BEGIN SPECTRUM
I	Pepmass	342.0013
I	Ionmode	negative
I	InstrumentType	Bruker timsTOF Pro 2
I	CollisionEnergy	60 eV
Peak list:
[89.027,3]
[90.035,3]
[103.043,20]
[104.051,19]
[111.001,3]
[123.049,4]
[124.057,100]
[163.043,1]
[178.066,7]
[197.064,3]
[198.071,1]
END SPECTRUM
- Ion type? [M-H]-
- What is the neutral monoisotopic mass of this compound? 343.0081
- Molecular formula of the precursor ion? C14H10ClFNO4S-
- Which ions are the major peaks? 124.057 C7H7FN-; 123.049 C7H6FN-; 111.001 C6H4Cl-; 104.051 C7H6N-; 103.043 C7H5N-
- Label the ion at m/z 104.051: C7H6N-
- Seeing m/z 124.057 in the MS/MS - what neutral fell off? C7H3ClO4S
- What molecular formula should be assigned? C14H11ClFNO4S
- how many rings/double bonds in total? 9
- Substructure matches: carboxylic acid; aniline nitrogen; sulfonamide; benzene ring; aryl fluoride; aryl chloride
- Any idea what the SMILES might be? Cc1ccc(NS(=O)(=O)c2ccc(C(=O)O)cc2Cl)c(F)c1
- What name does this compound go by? 3-chloro-4-[(2-fluoro-4-methylphenyl)sulfamoyl]benzoic acid
